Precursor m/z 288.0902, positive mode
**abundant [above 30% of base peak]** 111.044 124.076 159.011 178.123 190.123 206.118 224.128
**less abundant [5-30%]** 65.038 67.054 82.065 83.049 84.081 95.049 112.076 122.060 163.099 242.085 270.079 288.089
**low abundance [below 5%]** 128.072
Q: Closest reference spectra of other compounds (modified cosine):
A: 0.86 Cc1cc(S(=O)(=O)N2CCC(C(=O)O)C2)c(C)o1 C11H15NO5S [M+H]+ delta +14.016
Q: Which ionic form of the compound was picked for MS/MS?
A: [M+H]+
Q: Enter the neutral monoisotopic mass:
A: 287.0827
Q: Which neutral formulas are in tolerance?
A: C12H17NO5S (+0.6 ppm), C13H18FNOS2 (+5.4 ppm), C9H16ClF2N3O3 (-6.6 ppm), C16H17NS2 (+9.3 ppm); 37 CHNOPSFCl formulas within 10 ppm
Q: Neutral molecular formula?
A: C12H17NO5S
Q: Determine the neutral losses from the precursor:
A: H2O (water) to 270.079, CH2O2 (formic acid (or H2O + CO)) to 242.085
Q: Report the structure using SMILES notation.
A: C1(C)CN(S(=O)(=O)c2cc(C)oc2C)CC1C(=O)O
Q: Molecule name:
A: rac-(3R,4R)-1-[(2,5-dimethylfuran-3-yl)sulfonyl]-4-methylpyrrolidine-3-carboxylic acid
Q: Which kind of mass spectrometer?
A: Bruker timsTOF Pro 2
Q: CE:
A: stepped 20/40/60 eV
Q: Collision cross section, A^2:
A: 158.5
